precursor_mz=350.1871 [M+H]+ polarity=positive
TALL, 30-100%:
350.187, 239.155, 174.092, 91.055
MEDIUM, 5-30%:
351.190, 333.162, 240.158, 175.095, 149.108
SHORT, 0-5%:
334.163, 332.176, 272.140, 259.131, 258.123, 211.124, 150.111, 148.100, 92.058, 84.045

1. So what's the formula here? C21H23N3O2
2. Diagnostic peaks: 91.055 = benzyl/tropylium
3. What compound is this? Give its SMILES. O=C1CCC(C(=O)N2CCCN(Cc3ccccc3)c3ccccc32)N1
4. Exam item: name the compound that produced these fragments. (5R)-5-(5-benzyl-2,3,4,5-tetrahydro-1H-1,5-benzodiazepine-1-carbonyl)pyrrolidin-2-one
5. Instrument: Bruker timsTOF Pro 2
6. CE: 20 eV
7. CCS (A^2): 176.7
